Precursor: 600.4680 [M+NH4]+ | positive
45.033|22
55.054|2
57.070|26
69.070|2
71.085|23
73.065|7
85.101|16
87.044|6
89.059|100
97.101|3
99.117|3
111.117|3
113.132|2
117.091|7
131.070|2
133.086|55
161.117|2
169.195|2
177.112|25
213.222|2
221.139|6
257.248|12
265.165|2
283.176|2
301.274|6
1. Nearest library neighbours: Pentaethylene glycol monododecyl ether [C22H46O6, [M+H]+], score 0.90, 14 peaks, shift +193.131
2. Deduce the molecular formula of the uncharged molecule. C30H62O10
3. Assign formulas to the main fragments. 133.086 C6H13O3+, 89.059 C4H9O2+, 57.070 C4H9+
4. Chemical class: Organooxygen compounds / Ethers
5. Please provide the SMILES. CCCCCCCCCCCCOCCOCCOCCOCCOCCOCCOCCOCCOCCO
6. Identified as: Polidocanol
7. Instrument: Orbitrap ID-X
8. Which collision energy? NCE 20/30/60 merged
